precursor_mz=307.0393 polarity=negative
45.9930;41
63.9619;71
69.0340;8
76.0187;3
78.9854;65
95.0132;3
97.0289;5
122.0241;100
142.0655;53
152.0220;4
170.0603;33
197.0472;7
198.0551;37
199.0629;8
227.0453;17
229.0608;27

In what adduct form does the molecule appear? [M-H]-
Possible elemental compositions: C13H12N2O5S (-0.4 ppm), C9H8F4N6S (-0.5 ppm), C12H18FO2PS2 (-1.3 ppm), C9H15ClF2O7 (-2.8 ppm), C8H15F3N2O3S2 (-3.4 ppm); 40 CHNOPSFCl formulas within 5 ppm
Formula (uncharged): C13H12N2O5S
Putative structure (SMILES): CS(=O)(=O)Nc1ccc([N+](=O)[O-])cc1Oc1ccccc1
Proposed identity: nimesulide
Which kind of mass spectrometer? Orbitrap ID-X
Which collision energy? NCE 60%
